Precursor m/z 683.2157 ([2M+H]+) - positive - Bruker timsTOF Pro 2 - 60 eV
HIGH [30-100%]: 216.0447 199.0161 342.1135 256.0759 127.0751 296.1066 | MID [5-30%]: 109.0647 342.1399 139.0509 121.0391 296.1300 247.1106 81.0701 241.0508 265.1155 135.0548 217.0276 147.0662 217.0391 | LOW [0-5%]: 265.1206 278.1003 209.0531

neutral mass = 341.1045
formula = C14H19N3O5S
groups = lactone; amide; sulfonamide; pyridine
smiles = CNS(=O)(=O)c1ccc(C(=O)NC2(C)CC(C)(C)OC2=O)cn1
